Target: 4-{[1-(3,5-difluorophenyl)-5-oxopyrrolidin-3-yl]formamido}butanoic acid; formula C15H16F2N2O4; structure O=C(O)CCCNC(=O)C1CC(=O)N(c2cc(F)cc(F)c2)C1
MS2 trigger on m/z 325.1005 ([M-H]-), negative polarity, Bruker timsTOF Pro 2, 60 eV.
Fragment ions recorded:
88.0196: 24
98.0253: 100
108.0253: 26
110.0253: 50
112.0774: 8
128.0323: 55
Collision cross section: 171.4
